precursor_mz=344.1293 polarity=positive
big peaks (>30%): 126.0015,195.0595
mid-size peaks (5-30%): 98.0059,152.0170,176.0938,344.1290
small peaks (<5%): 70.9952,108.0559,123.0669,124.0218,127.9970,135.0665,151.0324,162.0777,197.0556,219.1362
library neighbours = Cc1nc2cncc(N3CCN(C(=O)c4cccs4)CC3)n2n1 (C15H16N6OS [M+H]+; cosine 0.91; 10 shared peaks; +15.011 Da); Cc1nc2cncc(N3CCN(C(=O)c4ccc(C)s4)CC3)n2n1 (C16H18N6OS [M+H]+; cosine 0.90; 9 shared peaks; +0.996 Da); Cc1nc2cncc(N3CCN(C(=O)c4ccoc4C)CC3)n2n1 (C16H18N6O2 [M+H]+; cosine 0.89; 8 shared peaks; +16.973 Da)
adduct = [M+H]+
neutral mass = 343.1215
formula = C15H17N7OS
precursor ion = C15H18N7OS+
fragments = 195.0595 C9H11N2OS+, 176.0938 C8H10N5+, 126.0015 C5H4NOS+
smiles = Cc1nc2cncc(N3CCN(C(=O)c4scnc4C)CC3)n2n1
instrument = Bruker timsTOF Pro 2
collision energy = 40 eV
ccs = 182.3
